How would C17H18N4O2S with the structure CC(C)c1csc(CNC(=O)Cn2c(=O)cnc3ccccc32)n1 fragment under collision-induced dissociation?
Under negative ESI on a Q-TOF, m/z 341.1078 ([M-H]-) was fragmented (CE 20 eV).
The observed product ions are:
159.056 = 100 = C9H7N2O-
131.061 = 15 = C8H7N2-
341.107 = 15 = C17H17N4O2S-
145.042 = 12 = C8H5N2O-
116.050 = 2
CCS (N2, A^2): 195.8
